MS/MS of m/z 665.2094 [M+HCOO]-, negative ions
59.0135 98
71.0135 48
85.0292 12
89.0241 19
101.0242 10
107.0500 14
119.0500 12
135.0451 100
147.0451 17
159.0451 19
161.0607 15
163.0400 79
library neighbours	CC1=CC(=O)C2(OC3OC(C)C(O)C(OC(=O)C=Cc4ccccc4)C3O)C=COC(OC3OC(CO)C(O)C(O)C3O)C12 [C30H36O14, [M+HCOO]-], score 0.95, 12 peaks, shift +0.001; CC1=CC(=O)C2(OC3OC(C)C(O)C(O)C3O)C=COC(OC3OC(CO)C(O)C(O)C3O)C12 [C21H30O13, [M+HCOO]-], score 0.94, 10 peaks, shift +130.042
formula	C30H36O14
fragments	163.0400 C9H7O3-, 135.0451 C8H7O2-, 59.0135 C2H3O2-
class	Prenol lipids / Terpene glycosides
groups	ester; ketone; alcohol; glycoside; benzene ring
smiles	CC1=CC(=O)C2(OC3OC(C)C(O)C(O)C3OC(=O)C=Cc3ccccc3)C=COC(OC3OC(CO)C(O)C(O)C3O)C12
instrument	Orbitrap ID-X
collision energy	60% (normalized)
